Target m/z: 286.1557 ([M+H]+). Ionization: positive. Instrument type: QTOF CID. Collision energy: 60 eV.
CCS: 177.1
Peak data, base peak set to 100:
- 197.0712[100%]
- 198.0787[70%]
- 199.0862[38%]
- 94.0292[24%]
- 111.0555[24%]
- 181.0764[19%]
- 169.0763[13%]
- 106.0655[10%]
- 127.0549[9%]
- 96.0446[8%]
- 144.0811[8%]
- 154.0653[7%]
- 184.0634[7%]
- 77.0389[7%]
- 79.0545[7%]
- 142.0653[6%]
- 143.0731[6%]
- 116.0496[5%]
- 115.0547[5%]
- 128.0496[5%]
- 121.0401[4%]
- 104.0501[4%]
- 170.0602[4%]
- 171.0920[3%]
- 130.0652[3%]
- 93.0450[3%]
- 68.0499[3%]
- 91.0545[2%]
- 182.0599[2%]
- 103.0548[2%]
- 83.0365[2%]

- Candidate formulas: C13H20FN3O3 (-1.6 ppm), C16H19N3O2 (+2.4 ppm), C11H20ClN7 (+5.4 ppm), C11H25FNO4P (-7.4 ppm); 20 CHNOPSFCl formulas within 10 ppm
- Write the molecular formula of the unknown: C16H19N3O2
- Any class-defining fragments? 77.0389 = phenyl
- Compute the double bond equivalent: 9
- Best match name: 2-amino-2-phenyl-N-(5-propoxypyridin-3-yl)acetamide
- Top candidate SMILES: O(CCC)c1cncc(NC(=O)C(N)c2ccccc2)c1
